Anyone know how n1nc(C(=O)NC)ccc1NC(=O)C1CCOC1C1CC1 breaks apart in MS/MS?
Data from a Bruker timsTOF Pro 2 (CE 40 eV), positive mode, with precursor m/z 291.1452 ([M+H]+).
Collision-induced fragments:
m/z                 relative abundance  assignment
79.0302             0.18                C4H3N2+
81.0708             0.02                C6H9+
97.0656             0.02                C6H9O+
122.0355            0.38                C5H4N3O+
148.0151            0.02                C6H2N3O2+
153.0778            0.14                C6H9N4O+
161.0465            0.05                C7H5N4O+
179.0572            1.00                C7H7N4O2+
